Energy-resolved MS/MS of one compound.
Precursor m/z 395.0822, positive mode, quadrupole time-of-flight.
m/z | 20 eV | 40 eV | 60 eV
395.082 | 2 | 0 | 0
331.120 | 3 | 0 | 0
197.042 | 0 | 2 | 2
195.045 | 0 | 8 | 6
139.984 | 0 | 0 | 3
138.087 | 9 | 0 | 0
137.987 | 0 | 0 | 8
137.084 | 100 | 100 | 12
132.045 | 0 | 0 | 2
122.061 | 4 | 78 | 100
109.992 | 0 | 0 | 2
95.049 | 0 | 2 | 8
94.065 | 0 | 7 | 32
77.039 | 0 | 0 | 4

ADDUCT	[M+H]+
FRAGMENTS	122.061 C7H8NO+, 94.065 C6H8N+
FORMULA	C18H19ClN2O4S
SMILES	COc1ccccc1N(C)S(=O)(=O)c1ccc(Cl)c(C(=O)N2CCC2)c1
